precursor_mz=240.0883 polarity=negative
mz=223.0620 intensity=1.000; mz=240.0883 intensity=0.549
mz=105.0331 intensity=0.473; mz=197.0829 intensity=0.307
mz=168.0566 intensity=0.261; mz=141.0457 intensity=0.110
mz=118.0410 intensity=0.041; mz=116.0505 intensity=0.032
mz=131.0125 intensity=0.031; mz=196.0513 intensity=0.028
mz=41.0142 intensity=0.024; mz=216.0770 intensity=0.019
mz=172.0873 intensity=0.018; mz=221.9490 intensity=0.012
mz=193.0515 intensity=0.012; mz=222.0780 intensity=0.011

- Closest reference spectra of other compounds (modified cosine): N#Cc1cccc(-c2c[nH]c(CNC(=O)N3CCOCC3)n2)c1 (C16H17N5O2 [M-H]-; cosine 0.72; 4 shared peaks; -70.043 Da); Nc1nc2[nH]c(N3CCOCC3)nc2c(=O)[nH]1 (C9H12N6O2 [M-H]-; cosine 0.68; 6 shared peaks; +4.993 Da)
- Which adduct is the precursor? [M-H]-
- Computed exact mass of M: 241.0964
- Possible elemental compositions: C12H19NS2 (-1.3 ppm), C7H11F4N5 (+2.1 ppm), C8H16FNO6 (-2.4 ppm), C12H11N5O (-3.2 ppm); 6 CHNOPSFCl formulas within 5 ppm
- Anyone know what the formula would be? C12H11N5O
- Write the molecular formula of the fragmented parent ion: C12H10N5O-
- Equivalents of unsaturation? 10
- So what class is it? Organoheterocyclic compounds > Pyrrolopyrimidines
- Compound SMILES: Nc1nc(=O)c2[nH]cc(Cc3cccnc3)c2[nH]1
- MS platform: Orbitrap ID-X, MSn scans merged into one pseudo-MS2
- Which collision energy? NCE 20/30/40/60 merged
